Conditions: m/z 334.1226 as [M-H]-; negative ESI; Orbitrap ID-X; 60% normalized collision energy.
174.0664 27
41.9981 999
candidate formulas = C16H21N3O3S (-1.5 ppm), C8H23ClFN7O2S (-2.3 ppm), C17H22NO4P (+3.7 ppm); 31 CHNOPSFCl formulas within 5 ppm
formula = C16H21N3O3S
rdbe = 8
smiles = Cn1cnc2cc(C(=O)NS(=O)(=O)CC3CCCCC3)ccc21
